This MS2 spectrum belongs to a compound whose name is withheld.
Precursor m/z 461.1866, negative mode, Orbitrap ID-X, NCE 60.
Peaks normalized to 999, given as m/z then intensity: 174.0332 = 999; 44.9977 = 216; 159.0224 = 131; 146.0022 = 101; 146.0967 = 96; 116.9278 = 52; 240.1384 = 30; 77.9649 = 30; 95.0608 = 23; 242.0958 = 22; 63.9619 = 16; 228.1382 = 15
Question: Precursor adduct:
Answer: [M+HCOO]-
Question: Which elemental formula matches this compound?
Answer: C21H28N4O3S
Question: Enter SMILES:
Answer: CCn1cnc(S(=O)(=O)N2CCC(C(=O)Nc3cccc4c3CCCC4)CC2)c1
